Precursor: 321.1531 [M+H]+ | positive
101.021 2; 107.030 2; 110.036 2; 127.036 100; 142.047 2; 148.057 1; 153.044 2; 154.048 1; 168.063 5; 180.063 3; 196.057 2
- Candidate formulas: C16H18F2N4O (+3.0 ppm), C10H21ClN8O2 (-5.5 ppm), C11H21FN6O2S (+8.6 ppm); 35 CHNOPSFCl formulas within 10 ppm
- Molecular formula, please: C16H18F2N4O
- Can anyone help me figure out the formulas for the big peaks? 180.063 C10H8F2N+, 168.063 C9H8F2N+, 127.036 C7H5F2+
- RDBE: 9
- Give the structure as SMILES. Cc1n[nH]nc1C(=O)N(Cc1cc(F)ccc1F)C1CCCC1
- Instrument: Bruker timsTOF Pro 2
- Collision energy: 40 eV
- CCS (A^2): 167.4
